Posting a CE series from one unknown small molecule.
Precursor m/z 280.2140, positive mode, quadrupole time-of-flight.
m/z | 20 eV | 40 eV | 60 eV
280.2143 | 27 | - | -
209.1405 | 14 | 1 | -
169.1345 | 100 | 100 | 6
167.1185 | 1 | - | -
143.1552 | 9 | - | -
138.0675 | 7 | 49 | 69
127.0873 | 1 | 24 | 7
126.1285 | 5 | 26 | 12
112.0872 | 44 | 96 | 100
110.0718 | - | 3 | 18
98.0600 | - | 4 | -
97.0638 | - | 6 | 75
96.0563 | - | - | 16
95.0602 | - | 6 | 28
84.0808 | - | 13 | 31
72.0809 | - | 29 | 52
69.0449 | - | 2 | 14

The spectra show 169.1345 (C9H17N2O+) as the strongest signal at low energy, with 112.0872 (C5H10N3+) taking its place at high energy.
{"adduct": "[M+H]+", "fragments": "209.1405 C10H17N4O+, 169.1345 C9H17N2O+, 138.0675 C6H8N3O+, 127.0873 C6H11N2O+, 126.1285 C8H16N+, 112.0872 C5H10N3+, 110.0718 C5H8N3+, 96.0563 C4H6N3+", "formula": "C14H25N5O", "smiles": "CCC(CNC(=O)Nc1cc(C)nn1C)N1CCCC1"}
